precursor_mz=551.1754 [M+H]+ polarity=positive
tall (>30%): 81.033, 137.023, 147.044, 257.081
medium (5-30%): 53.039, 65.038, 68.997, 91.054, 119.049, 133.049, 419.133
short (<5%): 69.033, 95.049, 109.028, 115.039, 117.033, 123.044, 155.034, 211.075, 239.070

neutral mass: 550.1686
candidate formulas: C24H31F4N2O4PS (+0.5 ppm), C26H30O13 (-0.9 ppm), C22H31N8O3PS2 (-3.1 ppm); 310 CHNOPSFCl formulas within 5 ppm
formula: C26H30O13
fragments: 257.081 C15H13O4+; 147.044 C9H7O2+; 137.023 C7H5O3+; 91.054 C7H7+; 81.033 C5H5O+
diagnostic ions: 147.044 = coumaroyl acylium, 91.054 = benzyl/tropylium
class: Phenylpropanoids and polyketides > Flavonoids
np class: Shikimates and Phenylpropanoids > Flavonoids
groups: ketone, phenol, alcohol, glycoside, benzene ring
smiles: O=C(C=Cc1ccc(O)cc1)c1ccc(OC2OC(CO)C(O)C(O)C2OC2OCC(O)(CO)C2O)cc1O
name: Licraside
reported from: Glycyrrhiza uralensis, Glycyrrhiza inflata, among others
instrument: Orbitrap ID-X, MSn scans merged into one pseudo-MS2
collision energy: merged NCE 15/20/40/60
